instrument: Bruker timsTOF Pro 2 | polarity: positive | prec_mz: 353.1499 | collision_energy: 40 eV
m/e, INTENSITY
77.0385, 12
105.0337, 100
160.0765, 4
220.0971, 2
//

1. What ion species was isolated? [M+H]+
2. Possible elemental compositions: C20H20N2O4 (+0.9 ppm), C16H27F2O2PS (-3.2 ppm), C14H22F2N2O6 (-5.6 ppm), C15H26FO6P (-7.0 ppm), C16H16N8O2 (+8.5 ppm); 75 CHNOPSFCl formulas within 10 ppm
3. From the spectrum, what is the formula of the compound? C20H20N2O4
4. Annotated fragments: 160.0765 C10H10NO+, 105.0337 C7H5O+, 77.0385 C6H5+
5. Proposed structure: O=C(Nc1ccc2c(c1)OCCCO2)C1CCN1C(=O)c1ccccc1
